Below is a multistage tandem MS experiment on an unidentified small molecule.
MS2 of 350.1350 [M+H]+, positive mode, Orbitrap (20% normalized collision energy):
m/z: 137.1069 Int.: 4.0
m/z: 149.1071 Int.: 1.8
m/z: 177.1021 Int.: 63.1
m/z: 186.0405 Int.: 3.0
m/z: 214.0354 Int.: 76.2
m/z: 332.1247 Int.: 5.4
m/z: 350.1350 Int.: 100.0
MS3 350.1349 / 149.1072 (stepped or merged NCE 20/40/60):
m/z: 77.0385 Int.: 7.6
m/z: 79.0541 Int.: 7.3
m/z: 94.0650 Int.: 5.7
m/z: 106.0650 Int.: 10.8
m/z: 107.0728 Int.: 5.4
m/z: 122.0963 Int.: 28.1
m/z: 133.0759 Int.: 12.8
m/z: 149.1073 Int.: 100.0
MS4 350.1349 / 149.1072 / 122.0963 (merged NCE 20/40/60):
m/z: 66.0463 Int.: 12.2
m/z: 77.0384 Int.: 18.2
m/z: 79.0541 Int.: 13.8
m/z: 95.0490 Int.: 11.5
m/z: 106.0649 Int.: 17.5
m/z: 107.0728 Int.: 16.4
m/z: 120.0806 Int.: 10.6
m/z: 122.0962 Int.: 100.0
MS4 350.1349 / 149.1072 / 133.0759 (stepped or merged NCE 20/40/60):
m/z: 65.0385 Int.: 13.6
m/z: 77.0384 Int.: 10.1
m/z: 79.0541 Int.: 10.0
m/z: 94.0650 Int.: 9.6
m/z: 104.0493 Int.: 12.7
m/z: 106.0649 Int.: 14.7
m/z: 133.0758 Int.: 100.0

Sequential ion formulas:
C17H24N3OS2+, minus C8H11NOS2 gives C9H13N2+, minus CHN gives C8H12N+
C17H24N3OS2+, minus C8H11NOS2 gives C9H13N2+, minus CH4 gives C8H9N2+
formula: C17H23N3OS2
smiles: CN(C)c1ccc(NC(=O)CSc2nc(C(C)(C)C)cs2)cc1
